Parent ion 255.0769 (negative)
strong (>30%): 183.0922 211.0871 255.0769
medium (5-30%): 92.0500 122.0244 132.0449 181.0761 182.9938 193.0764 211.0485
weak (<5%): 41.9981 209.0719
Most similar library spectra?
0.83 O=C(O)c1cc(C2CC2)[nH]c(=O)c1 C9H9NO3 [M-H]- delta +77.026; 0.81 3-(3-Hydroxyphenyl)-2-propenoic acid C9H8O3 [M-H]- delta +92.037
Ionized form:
[M-H]-
So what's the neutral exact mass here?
256.0848
Identify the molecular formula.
C14H12N2O3
Annotate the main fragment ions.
211.0871 C13H11N2O-; 193.0764 C13H9N2-; 183.0922 C12H11N2-; 181.0761 C12H9N2-; 132.0449 C8H6NO-
Compound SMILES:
c1(C)cccc(C(=O)O)c1NC(=O)c1ccncc1
Which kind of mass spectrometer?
Orbitrap ID-X
Which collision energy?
NCE 20/30/60 merged
